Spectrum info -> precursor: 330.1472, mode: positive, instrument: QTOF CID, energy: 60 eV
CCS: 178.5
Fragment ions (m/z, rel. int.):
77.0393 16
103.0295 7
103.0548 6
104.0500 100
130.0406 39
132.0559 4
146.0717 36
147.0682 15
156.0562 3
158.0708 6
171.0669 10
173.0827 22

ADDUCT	[M+H]+
FORMULA	C18H15N7
FRAGMENTS	173.0827 C9H9N4+; 171.0669 C9H7N4+; 158.0708 C9H8N3+; 147.0682 C7H7N4+; 146.0717 C8H8N3+; 132.0559 C7H6N3+; 130.0406 C7H4N3+; 77.0393 C6H5+
NAME	3-phenyl-7-{pyrido[2,3-b]pyrazin-6-yl}-5H,6H,7H,8H-[1,2,4]triazolo[4,3-a]pyrazine
SMILES	c1ccc(-c2nnc3n2CCN(c2ccc4nccnc4n2)C3)cc1
